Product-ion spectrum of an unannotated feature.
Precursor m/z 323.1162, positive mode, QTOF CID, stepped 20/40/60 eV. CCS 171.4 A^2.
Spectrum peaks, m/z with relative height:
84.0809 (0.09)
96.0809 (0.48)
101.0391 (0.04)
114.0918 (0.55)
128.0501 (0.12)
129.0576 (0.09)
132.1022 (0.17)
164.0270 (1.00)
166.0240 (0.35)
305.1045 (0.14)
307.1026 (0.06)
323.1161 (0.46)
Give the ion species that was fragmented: [M+H]+
Label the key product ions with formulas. 305.1045 C16H18ClN2O2+, 164.0270 C9H7ClN+, 132.1022 C6H14NO2+, 129.0576 C9H7N+, 128.0501 C9H6N+, 114.0918 C6H12NO+, 96.0809 C6H10N+, 84.0809 C5H10N+
Fragment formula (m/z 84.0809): C5H10N+
Which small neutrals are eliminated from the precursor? H2O (water) to 305.1045
Predicted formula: C16H19ClN2O3
Elucidated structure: O=C(Cc1c[nH]c2cccc(Cl)c12)N1CCCC(O)(CO)C1
